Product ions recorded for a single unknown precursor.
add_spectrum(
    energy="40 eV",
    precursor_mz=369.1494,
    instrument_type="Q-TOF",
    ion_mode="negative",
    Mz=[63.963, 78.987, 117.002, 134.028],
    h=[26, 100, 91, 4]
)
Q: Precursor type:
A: [M+HCOO]-
Q: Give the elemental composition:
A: C16H24N2O3S
Q: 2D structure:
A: Cc1cc(C)cc(CC(C)NC(=O)NC2CCS(=O)(=O)C2)c1
